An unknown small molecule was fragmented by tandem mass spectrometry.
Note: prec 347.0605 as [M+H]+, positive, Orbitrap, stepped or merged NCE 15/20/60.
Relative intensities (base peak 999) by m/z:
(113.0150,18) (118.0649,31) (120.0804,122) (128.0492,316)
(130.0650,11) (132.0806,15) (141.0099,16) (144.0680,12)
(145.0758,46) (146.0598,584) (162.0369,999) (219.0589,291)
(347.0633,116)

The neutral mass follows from [M+H]+ as 347.0605 - 1.0073 = 346.0532 Da.
Elemental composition C17H15ClN2O2S (-3.0 ppm, RDBE 11), picked from 59 formulas within 5 ppm.
Diagnostic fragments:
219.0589 C11H11N2OS+, loss of C6H5ClO
162.0369 C9H8NS+, loss of C8H8ClNO2
120.0804 C8H10N+, loss of C9H6ClNO2S
118.0649 C8H8N+, loss of C9H8ClNO2S
Output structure O=C(COc1ccccc1Cl)NC(=S)N1CCc2ccccc21, formula C17H15ClN2O2S.
